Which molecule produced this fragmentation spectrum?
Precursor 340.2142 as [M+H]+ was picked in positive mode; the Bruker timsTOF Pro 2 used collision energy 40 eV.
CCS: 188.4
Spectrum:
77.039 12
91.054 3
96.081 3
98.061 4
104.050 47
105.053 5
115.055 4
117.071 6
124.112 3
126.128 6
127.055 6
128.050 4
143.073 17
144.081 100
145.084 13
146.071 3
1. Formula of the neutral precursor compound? C19H25N5O
2. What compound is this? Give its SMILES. CC(NC(=O)N(CC1CC1)CC1CC1)c1cn(-c2ccccc2)nn1
